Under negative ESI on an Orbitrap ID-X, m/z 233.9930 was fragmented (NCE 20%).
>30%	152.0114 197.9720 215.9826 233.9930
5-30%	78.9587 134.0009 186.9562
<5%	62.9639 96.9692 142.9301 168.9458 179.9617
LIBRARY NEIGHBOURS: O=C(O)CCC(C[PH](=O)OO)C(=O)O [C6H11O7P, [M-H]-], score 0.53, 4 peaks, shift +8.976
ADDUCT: [M-H]-
FORMULA: C3H11NO7P2
CLASS: Organic acids and derivatives > Organic phosphonic acids and derivatives > Bisphosphonates
SMILES: NCCC(O)(P(=O)(O)O)P(=O)(O)O
NAME: Pamidronic acid
